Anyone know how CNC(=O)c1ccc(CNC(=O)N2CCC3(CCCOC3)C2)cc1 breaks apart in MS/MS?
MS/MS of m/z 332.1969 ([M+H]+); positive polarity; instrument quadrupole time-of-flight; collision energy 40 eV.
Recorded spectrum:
strong (>30%): 120.0812 142.1231 148.0764
medium (5-30%): 79.0544 81.0714 91.0537 95.0860 105.0702 114.0552 122.0962 124.1120 125.0964 138.0917 140.1069 150.0923 160.0399 168.1029 191.0818 301.1546
weak (<5%): 82.0655
